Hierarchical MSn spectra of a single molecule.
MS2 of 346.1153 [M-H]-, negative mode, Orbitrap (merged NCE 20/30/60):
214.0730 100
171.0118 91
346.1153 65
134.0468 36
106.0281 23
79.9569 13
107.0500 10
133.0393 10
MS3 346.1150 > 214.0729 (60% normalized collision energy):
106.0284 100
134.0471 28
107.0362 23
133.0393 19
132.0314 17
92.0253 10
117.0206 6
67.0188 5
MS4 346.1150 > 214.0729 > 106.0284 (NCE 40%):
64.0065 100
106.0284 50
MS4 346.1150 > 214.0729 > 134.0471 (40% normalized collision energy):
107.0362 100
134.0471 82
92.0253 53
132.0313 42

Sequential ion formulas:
C15H16N5O5- -(C5H8O4)-> C10H8N5O- -(C5H4O)-> C5H4N5-
FORMULA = C15H17N5O5
CLASS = Nucleosides, nucleotides, and analogues / Purine nucleosides
NP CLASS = Alkaloids > Pseudoalkaloids > Purine alkaloids
SMILES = OCC1OC(n2cnc3c(NCc4ccco4)ncnc32)C(O)C1O
NAME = Kinetin riboside
MAIN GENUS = Cocos
